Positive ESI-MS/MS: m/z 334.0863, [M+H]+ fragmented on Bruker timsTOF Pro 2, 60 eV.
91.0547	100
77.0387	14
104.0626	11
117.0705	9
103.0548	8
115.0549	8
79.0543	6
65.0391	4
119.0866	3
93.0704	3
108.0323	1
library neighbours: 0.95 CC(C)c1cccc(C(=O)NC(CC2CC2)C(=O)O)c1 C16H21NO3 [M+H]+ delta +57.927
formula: C15H15N3O4S
groups: sulfonamide, benzene ring, furan
smiles: CC(C)c1ccc(S(=O)(=O)Nc2nnc(-c3ccco3)o2)cc1
